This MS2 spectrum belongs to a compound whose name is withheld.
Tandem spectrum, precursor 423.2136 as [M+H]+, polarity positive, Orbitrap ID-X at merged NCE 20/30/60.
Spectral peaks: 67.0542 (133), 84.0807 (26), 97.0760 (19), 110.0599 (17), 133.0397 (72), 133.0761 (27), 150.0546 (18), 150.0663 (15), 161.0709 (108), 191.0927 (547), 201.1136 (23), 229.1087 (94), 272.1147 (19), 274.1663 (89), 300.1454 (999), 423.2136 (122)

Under [M+H]+, neutral M equals 423.2136 - 1.0073 = 422.2063 Da.
There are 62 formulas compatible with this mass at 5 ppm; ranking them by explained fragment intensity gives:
C22H26N6O3 -0.7 ppm, 100%
C13H28FN10O3P -1.0 ppm, 100%
C17H27ClN10O +1.3 ppm, 100%
C16H27N10O2P +1.7 ppm, 100%
C22H34N2O2S2 +0.4 ppm, 98%
Fragment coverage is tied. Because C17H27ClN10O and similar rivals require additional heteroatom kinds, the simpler C22H26N6O3 is chosen (-0.7 ppm; RDBE 13).
Breaking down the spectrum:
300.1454 C15H18N5O2+, loss of C7H9NO
229.1087 C12H13N4O+, loss of C10H14N2O2
191.0927 C9H11N4O+, loss of C13H16N2O2
161.0709 C9H9N2O+, loss of C13H18N4O2
67.0542 C5H7+, loss of C17H20N6O3
Bond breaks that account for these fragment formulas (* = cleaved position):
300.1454 *C(=O)N1CCC(n2nc(-n3nc(C)cc3C)ccc2=O)CC1
191.0927 *n1nc(-n2nc(C)cc2C)ccc1=O
The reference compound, COc1ccccc1NC(=O)N1CCC(n2nc(-n3nc(C)cc3C)ccc2=O)CC1, has the formula C22H26N6O3.
